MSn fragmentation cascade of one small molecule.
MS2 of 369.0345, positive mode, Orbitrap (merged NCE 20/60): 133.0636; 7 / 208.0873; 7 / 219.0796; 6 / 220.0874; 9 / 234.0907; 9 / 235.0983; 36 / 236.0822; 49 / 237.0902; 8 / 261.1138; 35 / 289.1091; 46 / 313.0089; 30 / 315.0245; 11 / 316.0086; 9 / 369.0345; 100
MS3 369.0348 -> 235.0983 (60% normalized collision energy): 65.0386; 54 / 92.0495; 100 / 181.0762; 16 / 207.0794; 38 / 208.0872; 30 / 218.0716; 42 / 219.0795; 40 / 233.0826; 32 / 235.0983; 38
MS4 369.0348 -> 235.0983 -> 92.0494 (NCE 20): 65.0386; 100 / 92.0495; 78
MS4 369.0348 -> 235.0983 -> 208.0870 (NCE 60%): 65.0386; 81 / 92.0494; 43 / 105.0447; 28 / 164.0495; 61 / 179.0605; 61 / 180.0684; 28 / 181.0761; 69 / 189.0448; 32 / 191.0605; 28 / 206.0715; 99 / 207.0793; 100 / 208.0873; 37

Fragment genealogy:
C17H14BrN4O+ -(C3H3BrO)-> C14H11N4+ -(C8H5N3)-> C6H6N+
C17H14BrN4O+ -(C3H3BrO)-> C14H11N4+ -(CHN)-> C13H10N3+
- Adduct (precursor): [M+H]+
- Formula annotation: C17H13BrN4O
- What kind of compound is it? Benzodiazines
- What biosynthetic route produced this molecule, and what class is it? Alkaloids > Anthranilic acid alkaloids > Acridone alkaloids
- Predicted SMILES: C=CC(=O)Nc1ccc2ncnc(Nc3cccc(Br)c3)c2c1
- Literature-reported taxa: Homo sapiens
